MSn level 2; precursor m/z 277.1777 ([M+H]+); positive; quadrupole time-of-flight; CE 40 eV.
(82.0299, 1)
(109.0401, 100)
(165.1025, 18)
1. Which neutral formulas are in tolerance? C15H23F3O (+1.2 ppm), C13H20N6O (+2.0 ppm), C12H25ClN4O (-4.6 ppm), C8H20F4N6 (+6.8 ppm), C15H29ClS (+9.3 ppm); 12 CHNOPSFCl formulas within 10 ppm
2. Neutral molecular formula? C13H20N6O
3. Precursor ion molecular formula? C13H21N6O+
4. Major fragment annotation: 165.1025 C9H13N2O+, 109.0401 C5H5N2O+
5. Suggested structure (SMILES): Cc1nc(NC(=O)c2cnn(CC(C)C)c2C)n(C)n1
